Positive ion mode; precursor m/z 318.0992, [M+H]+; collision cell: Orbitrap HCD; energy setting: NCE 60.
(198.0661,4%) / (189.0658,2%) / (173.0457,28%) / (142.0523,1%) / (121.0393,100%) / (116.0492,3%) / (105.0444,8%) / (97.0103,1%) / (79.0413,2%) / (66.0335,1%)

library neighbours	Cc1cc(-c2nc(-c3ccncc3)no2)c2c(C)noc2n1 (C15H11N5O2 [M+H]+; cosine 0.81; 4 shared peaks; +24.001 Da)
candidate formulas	C14H20FNO2S2 (-0.1 ppm), C17H11N5O2 (+2.0 ppm), C9H12F5N5O2 (+2.5 ppm), C10H21Cl2N3O4 (+3.2 ppm), C17H19NOS2 (+3.5 ppm); 29 CHNOPSFCl formulas within 5 ppm
formula	C17H11N5O2
precursor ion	C17H12N5O2+
smiles	O=c1ccn(-c2ccccc2)nc1-c1nc(-c2ccncc2)no1
